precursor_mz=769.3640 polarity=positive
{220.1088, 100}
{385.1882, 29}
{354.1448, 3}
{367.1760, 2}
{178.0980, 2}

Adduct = [2M+H]+
Formula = C20H24N4O4
Precursor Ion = C40H49N8O8+
Fragments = 220.1088 C11H14N3O2+
Name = 4-({N-methyl-1-[1-methyl-2-(1-methyl-1H-pyrazol-4-yl)-6-oxopiperidin-3-yl]formamido}methyl)benzoic acid
Smiles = CN(Cc1ccc(C(=O)O)cc1)C(=O)C1CCC(=O)N(C)C1c1cnn(C)c1
Instrument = Bruker timsTOF Pro 2
Collision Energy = 40 eV
Ccs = 273.9
